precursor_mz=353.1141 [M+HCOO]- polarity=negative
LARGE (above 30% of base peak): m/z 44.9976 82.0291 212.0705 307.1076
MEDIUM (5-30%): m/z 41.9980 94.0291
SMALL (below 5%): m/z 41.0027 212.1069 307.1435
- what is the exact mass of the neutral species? 308.1161
- Suggest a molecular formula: C18H16N2O3
- Identify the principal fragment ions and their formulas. 307.1076 C18H15N2O3-, 41.9980 CNO-
- Write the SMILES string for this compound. Cc1oncc1CNC(=O)c1ccc(Oc2ccccc2)cc1
- Identify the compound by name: N-((5-methylisoxazol-4-yl)methyl)-4-phenoxybenzamide
- Instrument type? Orbitrap ID-X
- Energy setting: NCE 15/20/60 merged
